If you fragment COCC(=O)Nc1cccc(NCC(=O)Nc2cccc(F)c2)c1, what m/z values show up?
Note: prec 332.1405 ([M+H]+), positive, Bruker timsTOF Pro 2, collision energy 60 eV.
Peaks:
**High, above 30% of base peak** 133.0767
**Mid, 5-30%** 77.0388	78.0340	98.0605	104.0499	105.0576	106.0654	120.0687
